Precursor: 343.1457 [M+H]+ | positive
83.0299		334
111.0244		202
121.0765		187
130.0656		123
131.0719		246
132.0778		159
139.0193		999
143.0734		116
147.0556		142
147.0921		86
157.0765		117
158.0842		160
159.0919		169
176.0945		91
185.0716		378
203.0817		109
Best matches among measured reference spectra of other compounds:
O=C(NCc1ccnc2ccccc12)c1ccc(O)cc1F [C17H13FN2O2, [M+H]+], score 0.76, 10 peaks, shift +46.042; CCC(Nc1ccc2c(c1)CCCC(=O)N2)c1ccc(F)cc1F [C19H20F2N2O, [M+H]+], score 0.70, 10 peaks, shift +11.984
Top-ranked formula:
C19H19FN2O3
Write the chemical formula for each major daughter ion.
159.0919 C10H11N2+; 158.0842 C10H10N2+; 147.0556 C8H7N2O+; 139.0193 C7H4FO2+; 130.0656 C9H8N+; 121.0765 C7H9N2+; 111.0244 C6H4FO+; 83.0299 C5H4F+
Unsaturation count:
11
Top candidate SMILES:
CCOc1c(F)cccc1C(=O)Nc1ccc2c(c1)CCCC(=O)N2
Compound:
2-ethoxy-3-fluoro-N-(2-oxo-2,3,4,5-tetrahydro-1H-1-benzazepin-7-yl)benzamide
Which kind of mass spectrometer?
Bruker timsTOF Pro 2
Collision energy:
60 eV
CCS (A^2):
189.0
